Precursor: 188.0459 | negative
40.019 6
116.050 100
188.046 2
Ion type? [M-H]-
Anyone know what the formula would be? C9H7N3O2
Which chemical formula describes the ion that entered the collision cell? C9H6N3O2-
Calculate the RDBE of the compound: 8
What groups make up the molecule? carboxylic acid, benzene ring
Structure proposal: O=C(O)c1ccccc1-n1ccnn1
Compound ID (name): 2-(1H-1,2,3-TRIAZOL-1-YL)BENZOIC ACID
Instrument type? Orbitrap ID-X
Energy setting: merged NCE 15/20/60
